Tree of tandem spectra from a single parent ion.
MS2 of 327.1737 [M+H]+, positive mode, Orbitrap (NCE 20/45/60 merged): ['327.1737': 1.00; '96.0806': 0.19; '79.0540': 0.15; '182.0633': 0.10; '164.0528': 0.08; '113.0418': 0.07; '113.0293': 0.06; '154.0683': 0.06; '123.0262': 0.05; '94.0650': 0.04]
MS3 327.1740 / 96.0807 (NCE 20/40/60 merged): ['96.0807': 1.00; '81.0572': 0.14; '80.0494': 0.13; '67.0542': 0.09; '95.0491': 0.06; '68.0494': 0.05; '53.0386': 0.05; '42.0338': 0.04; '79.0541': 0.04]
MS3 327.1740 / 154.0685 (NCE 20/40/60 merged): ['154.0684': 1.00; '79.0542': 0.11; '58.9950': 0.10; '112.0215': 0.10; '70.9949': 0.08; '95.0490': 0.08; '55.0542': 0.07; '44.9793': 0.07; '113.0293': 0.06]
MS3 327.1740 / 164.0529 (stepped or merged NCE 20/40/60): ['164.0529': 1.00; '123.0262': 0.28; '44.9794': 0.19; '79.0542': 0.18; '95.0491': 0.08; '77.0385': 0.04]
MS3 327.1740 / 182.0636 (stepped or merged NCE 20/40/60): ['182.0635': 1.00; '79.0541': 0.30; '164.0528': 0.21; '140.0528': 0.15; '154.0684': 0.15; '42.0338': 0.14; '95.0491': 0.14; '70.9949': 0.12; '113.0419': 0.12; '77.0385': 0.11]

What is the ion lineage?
C16H27N2O3S+, minus C10H17NO3S gives C6H10N+
C16H27N2O3S+, minus C8H15NO3 gives C8H12NS+
C16H27N2O3S+, minus C7H17NO3 gives C9H10NS+
C16H27N2O3S+, minus C7H15NO2 gives C9H12NOS+
formula: C16H26N2O3S
smiles: COCC1(O)CCN(C(=O)c2sc(C)nc2CC(C)C)CC1
